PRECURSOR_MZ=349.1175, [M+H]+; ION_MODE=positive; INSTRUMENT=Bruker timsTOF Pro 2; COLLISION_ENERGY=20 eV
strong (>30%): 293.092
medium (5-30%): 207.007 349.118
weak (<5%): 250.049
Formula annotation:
C15H16F4N2O3
Write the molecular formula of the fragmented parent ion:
C15H17F4N2O3+
Fragment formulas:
293.092 C12H13F4N2O2+
From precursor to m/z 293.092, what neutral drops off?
C3H4O
Deduced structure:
CCC(=O)N1CCN(C(=O)c2c(F)cc(OC(F)F)cc2F)CC1
Substance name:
1-{4-[4-(difluoromethoxy)-2,6-difluorobenzoyl]piperazin-1-yl}propan-1-one
